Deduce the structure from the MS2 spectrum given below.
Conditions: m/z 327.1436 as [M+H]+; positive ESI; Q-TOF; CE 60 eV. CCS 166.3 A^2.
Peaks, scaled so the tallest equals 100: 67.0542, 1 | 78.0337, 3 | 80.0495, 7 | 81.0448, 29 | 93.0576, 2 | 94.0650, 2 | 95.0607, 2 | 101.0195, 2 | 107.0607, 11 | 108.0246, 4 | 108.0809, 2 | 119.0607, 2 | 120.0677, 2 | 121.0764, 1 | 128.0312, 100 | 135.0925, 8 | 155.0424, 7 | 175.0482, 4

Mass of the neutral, [M+H]+ basis: 327.1436 - 1.0073 = 326.1363 Da
Elemental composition C15H17F3N4O (+2.7 ppm, RDBE 8), picked from 47 formulas within 10 ppm.
What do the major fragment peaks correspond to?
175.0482 C7H6F3N2+, loss of C8H12N2O
128.0312 C6H4F2N+, loss of C9H14FN3O
108.0246 C6H3FN+, loss of C9H15F2N3O
107.0607 C6H7N2+, loss of C9H11F3N2O
81.0448 C4H5N2+, loss of C11H13F3N2O
80.0495 C5H6N+, loss of C10H12F3N3O
78.0337 C5H4N+, loss of C10H14F3N3O
Structure: c1(C(F)(F)F)cccnc1NCC1CCCOC1c1ccn[nH]1 (C15H17F3N4O).
